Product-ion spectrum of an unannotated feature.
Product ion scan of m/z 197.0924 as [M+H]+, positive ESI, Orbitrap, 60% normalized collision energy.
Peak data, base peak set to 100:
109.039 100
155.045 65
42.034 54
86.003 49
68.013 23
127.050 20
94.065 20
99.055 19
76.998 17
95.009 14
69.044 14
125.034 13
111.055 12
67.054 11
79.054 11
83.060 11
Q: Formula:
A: C9H12N2O3
Q: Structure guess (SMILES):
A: Cn1c(C(=O)O)c2n(c1=O)CCCC2
